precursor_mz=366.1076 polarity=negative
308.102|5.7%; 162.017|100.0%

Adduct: [M-H]-
Candidate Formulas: C8H18F4N7O3P (+1.1 ppm), C17H16F3N3O3 (+1.4 ppm), C12H20ClF2N7S (-2.4 ppm), C8H24ClFN7O2PS (+7.2 ppm), C13H12F3N9O (+8.7 ppm); 107 CHNOPSFCl formulas within 10 ppm
Formula: C17H16F3N3O3
Smiles: CN(C)C(=O)c1ccc(NC(=O)COc2cccc(C(F)(F)F)n2)cc1
Instrument: Bruker timsTOF Pro 2
Collision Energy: 40 eV
Ccs: 190.8
